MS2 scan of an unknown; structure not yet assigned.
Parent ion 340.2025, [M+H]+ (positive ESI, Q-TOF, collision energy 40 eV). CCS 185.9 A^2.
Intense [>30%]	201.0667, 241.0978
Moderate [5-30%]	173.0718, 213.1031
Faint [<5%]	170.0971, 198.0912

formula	C20H25N3O2
smiles	c1ccc2c(=O)n(C3CC3)c(CCC(=O)N(C)CC3CCC3)nc2c1
